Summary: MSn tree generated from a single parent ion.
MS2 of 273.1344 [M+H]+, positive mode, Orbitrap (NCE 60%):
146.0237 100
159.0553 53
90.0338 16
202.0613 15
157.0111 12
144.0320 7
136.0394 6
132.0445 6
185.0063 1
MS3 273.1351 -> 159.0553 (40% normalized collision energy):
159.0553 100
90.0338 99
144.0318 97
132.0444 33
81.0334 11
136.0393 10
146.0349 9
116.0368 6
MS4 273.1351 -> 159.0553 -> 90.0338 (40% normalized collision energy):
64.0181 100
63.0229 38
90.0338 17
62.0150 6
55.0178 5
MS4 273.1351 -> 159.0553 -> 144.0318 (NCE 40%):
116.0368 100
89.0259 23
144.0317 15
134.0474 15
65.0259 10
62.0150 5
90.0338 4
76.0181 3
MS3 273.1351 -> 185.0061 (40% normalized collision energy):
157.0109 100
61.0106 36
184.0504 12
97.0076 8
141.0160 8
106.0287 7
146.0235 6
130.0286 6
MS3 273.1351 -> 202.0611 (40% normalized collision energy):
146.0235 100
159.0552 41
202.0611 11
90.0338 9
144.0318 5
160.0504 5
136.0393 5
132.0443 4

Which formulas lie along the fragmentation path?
C14H17N4O2+ -(C5H10N2O)-> C9H7N2O+ -(C3H3NO)-> C6H4N+
C14H17N4O2+ -(C5H10N2O)-> C9H7N2O+ -(CH3)-> C8H4N2O+
C14H17N4O2+ -(C4H9N)-> C10H8N3O2+
1. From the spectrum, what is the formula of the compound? C14H16N4O2
2. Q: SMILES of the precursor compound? Cc1nnc(-c2ccc(NC(=O)N3CCCC3)cc2)o1
